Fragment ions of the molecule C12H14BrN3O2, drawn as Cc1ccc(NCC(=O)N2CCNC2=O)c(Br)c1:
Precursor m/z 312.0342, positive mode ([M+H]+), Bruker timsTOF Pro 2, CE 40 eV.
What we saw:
strong (>30%): 127.051 [C5H7N2O2+] 197.992 [C8H9BrN+]
medium (5-30%): 119.074 [C8H9N+] 120.082 [C8H10N+] 99.056 [C4H7N2O+] 118.066 [C8H8N+] 91.055 [C7H7+] 87.056 [C3H7N2O+]
weak (<5%): 70.029 [C3H4NO+] 215.106 [C12H13N3O+]
